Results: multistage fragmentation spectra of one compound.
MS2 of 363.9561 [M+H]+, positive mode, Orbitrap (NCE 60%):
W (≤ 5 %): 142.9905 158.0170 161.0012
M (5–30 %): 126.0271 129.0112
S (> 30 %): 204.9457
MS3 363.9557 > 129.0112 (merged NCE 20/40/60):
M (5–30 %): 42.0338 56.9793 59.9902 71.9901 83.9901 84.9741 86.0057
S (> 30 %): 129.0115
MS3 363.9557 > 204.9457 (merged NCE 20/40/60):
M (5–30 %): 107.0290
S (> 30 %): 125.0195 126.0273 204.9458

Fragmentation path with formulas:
C11H9BrF2N3O2S+ -(C7H4BrF2NO)-> C4H5N2OS+
C11H9BrF2N3O2S+ -(C4H5N3O2S)-> C7H4BrF2+
FORMULA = C11H8BrF2N3O2S
NAME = 5-Amino-3-((4-bromo-2,6-difluorobenzyl)oxy)isothiazole-4-carboxamide
SMILES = NC(=O)c1c(OCc2c(F)cc(Br)cc2F)nsc1N
